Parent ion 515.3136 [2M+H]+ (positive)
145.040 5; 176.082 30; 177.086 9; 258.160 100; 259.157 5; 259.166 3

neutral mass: 257.1528
formula: C15H19N3O
smiles: c1nc2cc(C(=O)N(C)C(C)C3(C)CC3)ccc2[nH]1
instrument: Bruker timsTOF Pro 2
collision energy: 40 eV
ccs: 291.1
